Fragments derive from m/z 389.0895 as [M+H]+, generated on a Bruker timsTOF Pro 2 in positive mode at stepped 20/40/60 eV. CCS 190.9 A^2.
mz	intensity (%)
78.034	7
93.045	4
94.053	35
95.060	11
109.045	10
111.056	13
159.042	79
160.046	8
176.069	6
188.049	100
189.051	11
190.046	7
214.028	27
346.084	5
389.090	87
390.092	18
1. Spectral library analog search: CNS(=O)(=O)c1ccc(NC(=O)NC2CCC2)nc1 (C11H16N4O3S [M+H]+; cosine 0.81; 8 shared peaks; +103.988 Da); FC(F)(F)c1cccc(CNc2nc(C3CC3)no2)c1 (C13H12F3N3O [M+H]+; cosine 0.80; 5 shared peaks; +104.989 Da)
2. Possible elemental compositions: C15H15F3N4O3S (+1.4 ppm), C17H21FO5S2 (+2.0 ppm), C9H17F5N4O5S (-4.5 ppm), C14H23ClF2N2O2S2 (-9.1 ppm), C13H17N4O8P (+9.9 ppm); 192 CHNOPSFCl formulas within 10 ppm
3. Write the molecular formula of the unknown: C15H15F3N4O3S
4. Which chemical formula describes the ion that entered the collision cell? C15H16F3N4O3S+
5. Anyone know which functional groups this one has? sulfonamide, urea, benzene ring, pyridine, trifluoromethyl
6. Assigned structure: CNS(=O)(=O)c1ccc(NC(=O)NCc2cccc(C(F)(F)F)c2)nc1
